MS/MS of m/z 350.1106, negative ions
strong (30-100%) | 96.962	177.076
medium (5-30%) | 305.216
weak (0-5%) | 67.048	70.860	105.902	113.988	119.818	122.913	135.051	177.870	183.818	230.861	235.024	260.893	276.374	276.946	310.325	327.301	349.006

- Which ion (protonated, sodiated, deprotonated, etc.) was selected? [M-H]-
- neutral_monoisotopic_mass: 351.1177
- Give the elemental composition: C12H19F2N5O3S
- Which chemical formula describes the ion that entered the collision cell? C12H18F2N5O3S-
- What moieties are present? sulfonamide; urea; pyrrolidine; pyrazole
- Compound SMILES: n1cc(NC(=O)N2CCC(S(=O)(=O)NCC)C2)cn1CC(F)F
- Which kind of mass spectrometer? Bruker timsTOF Pro 2
- Which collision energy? 20/40/60 eV combined
- Collision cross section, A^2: 200.0
